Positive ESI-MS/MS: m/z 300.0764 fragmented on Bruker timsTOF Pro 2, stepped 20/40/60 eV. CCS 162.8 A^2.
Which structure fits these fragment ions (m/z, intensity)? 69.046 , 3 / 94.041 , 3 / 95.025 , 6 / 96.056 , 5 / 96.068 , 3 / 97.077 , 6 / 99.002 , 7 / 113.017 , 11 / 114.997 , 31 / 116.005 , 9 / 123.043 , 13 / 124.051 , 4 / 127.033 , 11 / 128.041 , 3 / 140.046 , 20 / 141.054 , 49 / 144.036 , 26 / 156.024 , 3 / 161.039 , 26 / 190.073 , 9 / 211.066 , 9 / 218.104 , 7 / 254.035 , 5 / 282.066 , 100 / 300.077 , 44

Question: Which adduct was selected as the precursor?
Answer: [M+H]+
Question: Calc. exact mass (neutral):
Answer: 299.0688
Question: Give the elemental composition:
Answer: C10H13N5O4S
Question: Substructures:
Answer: carboxylic acid; sulfonamide; pyrazole
Question: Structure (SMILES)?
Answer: CCn1nccc1S(=O)(=O)Nc1cnn(C)c1C(=O)O
